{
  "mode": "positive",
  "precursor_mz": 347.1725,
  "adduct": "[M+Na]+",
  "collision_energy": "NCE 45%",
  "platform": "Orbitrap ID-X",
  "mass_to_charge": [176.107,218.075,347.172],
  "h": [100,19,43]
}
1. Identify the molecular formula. C20H24N2O2
2. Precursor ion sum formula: C20H24N2NaO2+
3. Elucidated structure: CCC(=O)N(CCN(C(=O)CC)c1ccccc1)c1ccccc1
